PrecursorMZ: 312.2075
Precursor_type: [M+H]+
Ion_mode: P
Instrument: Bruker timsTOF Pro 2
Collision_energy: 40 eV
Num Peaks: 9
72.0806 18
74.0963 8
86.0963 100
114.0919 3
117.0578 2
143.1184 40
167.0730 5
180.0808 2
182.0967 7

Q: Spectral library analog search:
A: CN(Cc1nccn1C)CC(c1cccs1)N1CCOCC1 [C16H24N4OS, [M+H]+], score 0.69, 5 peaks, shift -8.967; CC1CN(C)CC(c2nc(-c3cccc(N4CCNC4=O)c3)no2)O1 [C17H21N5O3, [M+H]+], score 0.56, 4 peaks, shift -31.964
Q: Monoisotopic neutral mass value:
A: 311.1998
Q: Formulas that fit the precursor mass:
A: C19H25N3O (+1.5 ppm), C18H30ClNO (-4.4 ppm), C14H25F4N3 (+5.7 ppm), C13H30ClN3O3 (+8.5 ppm); 16 CHNOPSFCl formulas within 10 ppm
Q: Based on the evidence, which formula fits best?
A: C19H25N3O
Q: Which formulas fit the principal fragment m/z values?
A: 182.0967 C13H12N+; 167.0730 C12H9N+; 143.1184 C7H15N2O+; 86.0963 C5H12N+; 74.0963 C4H12N+; 72.0806 C4H10N+
Q: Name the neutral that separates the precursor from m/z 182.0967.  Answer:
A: C6H14N2O
Q: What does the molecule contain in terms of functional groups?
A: amide, tertiary amine, benzene ring, indole
Q: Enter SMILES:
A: CCN(CC)C(=O)CN1CC=C(c2c[nH]c3ccccc23)CC1
